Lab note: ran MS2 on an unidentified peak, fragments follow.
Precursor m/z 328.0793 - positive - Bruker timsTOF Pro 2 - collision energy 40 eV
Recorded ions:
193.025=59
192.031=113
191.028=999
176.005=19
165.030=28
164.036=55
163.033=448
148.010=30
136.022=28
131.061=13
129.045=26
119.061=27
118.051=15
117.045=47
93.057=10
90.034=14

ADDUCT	[M+H]+
NEUTRAL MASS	327.0711
FORMULA	C13H17N3O3S2
GROUPS	amide; thioether; pyridine; imidazole
SMILES	CCS(=O)(=O)CCNC(=O)c1nc(SC)n2ccccc12
